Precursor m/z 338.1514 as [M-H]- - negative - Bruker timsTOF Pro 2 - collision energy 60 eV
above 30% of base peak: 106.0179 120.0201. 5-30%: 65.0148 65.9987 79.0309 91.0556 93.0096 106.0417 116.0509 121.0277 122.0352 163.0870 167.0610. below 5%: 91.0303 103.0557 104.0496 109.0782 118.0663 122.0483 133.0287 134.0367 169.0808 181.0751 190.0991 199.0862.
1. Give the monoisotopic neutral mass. 339.1583
2. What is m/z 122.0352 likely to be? C5H4N3O-
3. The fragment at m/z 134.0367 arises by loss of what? C13H16O2
4. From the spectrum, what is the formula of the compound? C19H21N3O3
5. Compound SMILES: O=C(O)c1cnc(C(=O)N(CCc2ccccc2)C2CCCC2)cn1
6. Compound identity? 5-[cyclopentyl(2-phenylethyl)carbamoyl]pyrazine-2-carboxylic acid
